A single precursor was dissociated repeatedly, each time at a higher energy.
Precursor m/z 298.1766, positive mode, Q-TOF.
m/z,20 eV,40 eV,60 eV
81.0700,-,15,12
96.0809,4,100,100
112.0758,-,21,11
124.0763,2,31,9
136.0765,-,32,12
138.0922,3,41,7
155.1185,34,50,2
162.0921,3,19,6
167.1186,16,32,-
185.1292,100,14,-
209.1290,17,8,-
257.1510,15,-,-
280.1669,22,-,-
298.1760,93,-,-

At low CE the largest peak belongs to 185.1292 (C9H17N2O2+); by high CE, 96.0809 (C6H10N+) is largest.
1. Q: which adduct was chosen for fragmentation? [M+H]+
2. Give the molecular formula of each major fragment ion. 280.1669 C14H22N3O3+; 209.1290 C11H17N2O2+; 185.1292 C9H17N2O2+; 167.1186 C9H15N2O+; 162.0921 C10H12NO+; 155.1185 C8H15N2O+; 138.0922 C8H12NO+; 136.0765 C8H10NO+
3. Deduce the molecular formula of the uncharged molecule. C14H23N3O4
4. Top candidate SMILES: CNC(=O)CC1(O)CCCN(C(=O)C2CN(C(C)=O)C2)C1
